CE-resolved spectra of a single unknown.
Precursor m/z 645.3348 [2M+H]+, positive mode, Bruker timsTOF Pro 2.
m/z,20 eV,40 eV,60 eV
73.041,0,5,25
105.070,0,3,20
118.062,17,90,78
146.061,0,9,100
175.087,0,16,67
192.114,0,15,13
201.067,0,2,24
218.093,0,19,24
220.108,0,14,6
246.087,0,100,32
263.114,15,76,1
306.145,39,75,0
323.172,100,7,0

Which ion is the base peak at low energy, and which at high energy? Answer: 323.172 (C15H23N4O4+) and 146.061 (C9H8NO+), respectively.
1. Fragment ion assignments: 323.172 C15H23N4O4+; 306.145 C15H20N3O4+; 263.114 C12H15N4O3+; 246.087 C12H12N3O3+; 220.108 C11H14N3O2+; 201.067 C11H9N2O2+; 192.114 C10H14N3O+; 175.087 C10H11N2O+
2. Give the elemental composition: C15H22N4O4
3. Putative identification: 2-{[({3-[(propan-2-yloxy)methyl]phenyl}methyl)carbamoyl]amino}propanediamide
4. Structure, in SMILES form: CC(C)OCc1cccc(CNC(=O)NC(C(N)=O)C(N)=O)c1
